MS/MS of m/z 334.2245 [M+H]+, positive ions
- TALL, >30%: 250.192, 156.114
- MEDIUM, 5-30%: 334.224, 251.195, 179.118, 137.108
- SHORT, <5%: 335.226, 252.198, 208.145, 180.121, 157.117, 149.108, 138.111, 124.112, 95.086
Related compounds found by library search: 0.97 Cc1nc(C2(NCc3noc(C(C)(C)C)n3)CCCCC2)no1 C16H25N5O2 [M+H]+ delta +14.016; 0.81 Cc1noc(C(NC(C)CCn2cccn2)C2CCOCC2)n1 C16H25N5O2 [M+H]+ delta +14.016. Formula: C17H27N5O2. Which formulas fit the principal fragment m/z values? 250.192 C14H24N3O+, 179.118 C10H15N2O+, 156.114 C7H14N3O+, 137.108 C8H13N2+. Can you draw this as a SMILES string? C(C)(C)(C)c1nc(CNC2(c3noc(C)n3)CCCCCC2)no1. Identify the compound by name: N-[(5-tert-butyl-1,2,4-oxadiazol-3-yl)methyl]-1-(5-methyl-1,2,4-oxadiazol-3-yl)cycloheptan-1-amine. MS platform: Bruker timsTOF Pro 2. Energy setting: 20 eV. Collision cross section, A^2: 186.5.
